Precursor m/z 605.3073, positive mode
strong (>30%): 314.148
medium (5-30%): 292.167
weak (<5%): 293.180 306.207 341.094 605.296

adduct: [2M+Na]+
formula: C15H21N3O3
precursor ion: C30H42N6NaO6+
instrument: Bruker timsTOF Pro 2
collision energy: 20/40/60 eV combined
ccs: 257.3
